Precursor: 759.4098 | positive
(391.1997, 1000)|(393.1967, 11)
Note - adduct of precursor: [2M+Na]+. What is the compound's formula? C22H28N2O3. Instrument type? Bruker timsTOF Pro 2. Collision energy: 40 eV. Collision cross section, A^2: 282.4.
